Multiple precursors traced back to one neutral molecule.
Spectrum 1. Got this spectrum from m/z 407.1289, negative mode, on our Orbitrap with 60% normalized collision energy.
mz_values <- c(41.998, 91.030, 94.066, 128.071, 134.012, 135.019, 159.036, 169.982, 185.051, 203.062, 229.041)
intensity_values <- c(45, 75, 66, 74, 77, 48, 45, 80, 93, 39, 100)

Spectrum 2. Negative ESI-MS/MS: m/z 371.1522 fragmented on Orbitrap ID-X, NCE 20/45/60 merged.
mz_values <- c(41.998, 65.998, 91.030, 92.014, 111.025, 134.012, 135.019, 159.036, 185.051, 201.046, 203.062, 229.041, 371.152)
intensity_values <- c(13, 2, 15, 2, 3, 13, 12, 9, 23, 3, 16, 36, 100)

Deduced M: 372.1595 from 407.1289 as [M+Cl]-, 372.1595 from 371.1522 as [M-H]-.
- Write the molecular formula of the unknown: C19H21FN4O3
- Fragmentation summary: from the [M+Cl]- precursor, 185.051 C11H6FN2-; 135.019 C6H3N2O2-; 94.066 C6H8N-; 91.030 C5H3N2-; 41.998 CNO-
- Top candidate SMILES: O=C(Nc1ccc(Oc2ccc(F)cc2)nc1)N1CCN2CCOCC2C1
